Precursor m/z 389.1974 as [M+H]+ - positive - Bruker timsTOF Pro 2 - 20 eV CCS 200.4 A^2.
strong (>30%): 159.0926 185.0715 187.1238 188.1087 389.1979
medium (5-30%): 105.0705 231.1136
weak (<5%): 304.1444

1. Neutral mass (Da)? 388.1899
2. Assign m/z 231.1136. C13H15N2O2+
3. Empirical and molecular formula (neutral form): C23H24N4O2
4. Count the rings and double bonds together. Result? 14
5. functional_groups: amide, lactam, benzene ring, pyrazole
6. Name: 3-methyl-N-({2-[(2-oxopyrrolidin-1-yl)methyl]phenyl}methyl)-1-phenyl-1H-pyrazole-4-carboxamide
7. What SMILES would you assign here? c1ccc(-n2cc(C(=O)NCc3ccccc3CN3CCCC3=O)c(C)n2)cc1
